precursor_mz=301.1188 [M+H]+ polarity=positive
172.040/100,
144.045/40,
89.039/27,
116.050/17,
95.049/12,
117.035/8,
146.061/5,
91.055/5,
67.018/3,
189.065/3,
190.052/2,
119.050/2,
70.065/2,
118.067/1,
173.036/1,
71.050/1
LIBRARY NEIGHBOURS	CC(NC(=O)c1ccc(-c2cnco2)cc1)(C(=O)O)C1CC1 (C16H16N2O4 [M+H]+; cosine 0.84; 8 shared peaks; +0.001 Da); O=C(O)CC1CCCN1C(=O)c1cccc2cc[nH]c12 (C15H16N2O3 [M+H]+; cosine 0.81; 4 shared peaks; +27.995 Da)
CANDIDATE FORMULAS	C16H16N2O4 (+1.7 ppm), C13H17FN2O5 (-2.1 ppm), C19H15F3 (-3.5 ppm), C7H15F3N8S (+7.6 ppm), C15H19F2O2P (+8.2 ppm); 43 CHNOPSFCl formulas within 10 ppm
FORMULA	C16H16N2O4
SMILES	O=C(O)CC1(NC(=O)c2cccc(-c3cnco3)c2)CCC1
INSTRUMENT	Bruker timsTOF Pro 2
COLLISION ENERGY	40 eV
CCS	171.4
